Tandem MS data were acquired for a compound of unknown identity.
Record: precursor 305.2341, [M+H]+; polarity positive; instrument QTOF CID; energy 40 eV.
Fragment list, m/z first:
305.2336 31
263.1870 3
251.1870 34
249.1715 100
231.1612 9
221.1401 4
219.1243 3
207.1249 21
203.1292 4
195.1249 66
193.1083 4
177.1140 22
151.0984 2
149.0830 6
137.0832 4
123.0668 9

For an [M+H]+ ion, the uncharged species has mass 305.2341 - 1.0073 = 304.2268 Da.
Candidate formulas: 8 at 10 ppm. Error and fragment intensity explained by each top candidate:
C17H28N4O +1.7 ppm, 67%
C17H36S2 +3.2 ppm, 49%
C10H25FN10 +6.8 ppm, 1%
m/z 177.1140 unexplained by C17H36S2; explained by C17H28N4O as C9H13N4+.
Best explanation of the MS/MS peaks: C17H28N4O (+1.7 ppm, RDBE 6).
Reading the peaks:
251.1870 C13H23N4O+, loss of C4H6
249.1715 C13H21N4O+, loss of butene (C4H8)
207.1249 C10H15N4O+, loss of C7H14
195.1249 C9H15N4O+, loss of C8H14
177.1140 C9H13N4+, loss of C8H16O
Confirmed: n1cnc(N2CCC(OC(C)(C)C)CC2)cc1NCC1CC1 (C17H28N4O).
